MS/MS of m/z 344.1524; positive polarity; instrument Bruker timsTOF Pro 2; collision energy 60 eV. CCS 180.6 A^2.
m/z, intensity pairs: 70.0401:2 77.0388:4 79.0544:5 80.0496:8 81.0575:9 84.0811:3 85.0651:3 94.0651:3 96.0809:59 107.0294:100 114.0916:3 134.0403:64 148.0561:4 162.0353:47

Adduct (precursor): [M+H]+. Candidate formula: C17H18FN5O2. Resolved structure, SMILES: O=C(c1cc2cc(F)ccc2[nH]1)N1CCCC(O)(Cn2ccnn2)C1.
